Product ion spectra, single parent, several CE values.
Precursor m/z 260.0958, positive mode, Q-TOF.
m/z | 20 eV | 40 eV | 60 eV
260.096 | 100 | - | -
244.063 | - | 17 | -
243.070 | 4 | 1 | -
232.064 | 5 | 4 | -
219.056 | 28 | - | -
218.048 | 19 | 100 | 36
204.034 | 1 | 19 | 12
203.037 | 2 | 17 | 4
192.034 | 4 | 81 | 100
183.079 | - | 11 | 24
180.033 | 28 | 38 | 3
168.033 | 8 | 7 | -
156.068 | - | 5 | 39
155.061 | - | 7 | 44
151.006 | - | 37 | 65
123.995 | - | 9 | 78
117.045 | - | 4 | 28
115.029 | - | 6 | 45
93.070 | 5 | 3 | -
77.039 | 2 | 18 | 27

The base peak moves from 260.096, C14H15ClN3+, at the lowest energy to 192.034, C9H7ClN3+, at the highest.
Q: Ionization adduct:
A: [M+H-H2O]+
Q: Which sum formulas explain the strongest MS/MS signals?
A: 244.063 C13H11ClN3+; 219.056 C11H10ClN3+; 218.048 C11H9ClN3+; 204.034 C10H7ClN3+; 203.037 C11H8ClN2+; 192.034 C9H7ClN3+; 183.079 C11H9N3+; 180.033 C8H7ClN3+
Q: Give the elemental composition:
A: C14H16ClN3O
Q: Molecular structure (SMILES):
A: C1N(c2ncc(Cl)c(C)c2C#N)CCC1(O)C1CC1
Q: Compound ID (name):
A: 5-chloro-2-(3-cyclopropyl-3-hydroxypyrrolidin-1-yl)-4-methylpyridine-3-carbonitrile
